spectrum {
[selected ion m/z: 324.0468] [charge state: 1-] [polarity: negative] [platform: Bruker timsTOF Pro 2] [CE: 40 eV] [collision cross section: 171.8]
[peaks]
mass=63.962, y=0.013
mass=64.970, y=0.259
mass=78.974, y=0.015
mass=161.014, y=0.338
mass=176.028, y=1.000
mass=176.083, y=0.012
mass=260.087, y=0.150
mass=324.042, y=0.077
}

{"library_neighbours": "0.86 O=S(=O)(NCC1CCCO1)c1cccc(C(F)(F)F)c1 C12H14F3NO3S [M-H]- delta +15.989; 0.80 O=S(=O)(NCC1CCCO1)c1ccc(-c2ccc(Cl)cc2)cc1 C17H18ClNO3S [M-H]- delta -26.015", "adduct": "[M-H]-", "candidate_formulas": "C15H16ClNO3S (+0.4 ppm), C16H9ClFN5 (+3.2 ppm), C16H8F5NO (+4.5 ppm), C10H16NO9P (-6.7 ppm), C12H15F3NO2PS (+8.5 ppm); 83 CHNOPSFCl formulas within 10 ppm", "formula": "C15H16ClNO3S", "smiles": "O=S(=O)(NCC1CCCO1)c1ccc(Cl)c2ccccc12"}
